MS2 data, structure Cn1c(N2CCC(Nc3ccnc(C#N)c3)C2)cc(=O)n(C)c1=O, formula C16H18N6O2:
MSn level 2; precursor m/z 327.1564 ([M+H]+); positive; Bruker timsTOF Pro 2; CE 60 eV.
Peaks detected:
strong (>30%): 82.030 95.061 120.056 168.077 103.030 130.041
medium (5-30%): 94.066 105.045 117.045 156.056 144.057 132.056 104.037 145.075 93.045 157.064 69.046 70.066 68.050 129.045
Collision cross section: 172.9
